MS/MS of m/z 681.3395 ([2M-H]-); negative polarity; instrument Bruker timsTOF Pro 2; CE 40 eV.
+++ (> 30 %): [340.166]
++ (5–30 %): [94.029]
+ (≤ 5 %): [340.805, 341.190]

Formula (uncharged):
C19H23N3O3
Parent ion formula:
C38H45N6O6-
Assign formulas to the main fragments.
340.166 C19H22N3O3-, 94.029 C5H4NO-
Substructures:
amide; alcohol; tertiary amine; benzene ring; pyridine; piperidine
Connectivity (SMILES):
O=C(NC1CN(Cc2ccccc2)CCC1CO)c1cccc(=O)[nH]1
